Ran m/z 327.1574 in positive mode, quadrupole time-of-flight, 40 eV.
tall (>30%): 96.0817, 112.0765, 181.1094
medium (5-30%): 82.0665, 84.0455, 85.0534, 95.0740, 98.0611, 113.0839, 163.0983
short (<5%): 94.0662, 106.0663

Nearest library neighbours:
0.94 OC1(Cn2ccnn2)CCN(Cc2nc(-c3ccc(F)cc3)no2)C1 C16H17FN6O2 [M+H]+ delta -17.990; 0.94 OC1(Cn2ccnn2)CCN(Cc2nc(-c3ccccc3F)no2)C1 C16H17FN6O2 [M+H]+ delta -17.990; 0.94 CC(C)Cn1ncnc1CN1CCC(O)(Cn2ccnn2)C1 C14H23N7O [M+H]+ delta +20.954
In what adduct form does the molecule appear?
[M+H]+
Enter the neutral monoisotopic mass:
326.1491
Deduce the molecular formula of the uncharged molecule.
C16H18N6O2
Main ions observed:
181.1094 C8H13N4O+; 163.0983 C8H11N4+; 113.0839 C4H9N4+; 112.0765 C6H10NO+; 98.0611 C5H8NO+; 96.0817 C6H10N+; 95.0740 C6H9N+; 82.0665 C5H8N+
Deduced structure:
OC1(Cn2ccnn2)CCN(Cc2nc(-c3ccccc3)no2)C1
